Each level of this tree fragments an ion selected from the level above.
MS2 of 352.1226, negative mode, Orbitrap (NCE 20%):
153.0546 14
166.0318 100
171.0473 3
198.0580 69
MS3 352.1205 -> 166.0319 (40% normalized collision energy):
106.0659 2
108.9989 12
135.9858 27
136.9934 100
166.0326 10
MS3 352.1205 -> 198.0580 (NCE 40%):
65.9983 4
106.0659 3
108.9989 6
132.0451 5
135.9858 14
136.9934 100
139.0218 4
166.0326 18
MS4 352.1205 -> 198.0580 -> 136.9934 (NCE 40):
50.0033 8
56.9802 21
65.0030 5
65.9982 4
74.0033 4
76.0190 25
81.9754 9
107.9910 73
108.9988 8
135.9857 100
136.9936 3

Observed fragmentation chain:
C17H22NO5S- -(C9H14O4)-> C8H8NOS-
C17H22NO5S- -(C8H10O3)-> C9H12NO2S- -(C3H9O)-> C6H3NOS-
Q: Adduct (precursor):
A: [M-H]-
Q: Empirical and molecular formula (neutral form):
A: C17H23NO5S
Q: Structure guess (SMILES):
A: CCCc1cc(C(=O)OC)c(NC(=O)C2CCCCC2C(=O)O)s1
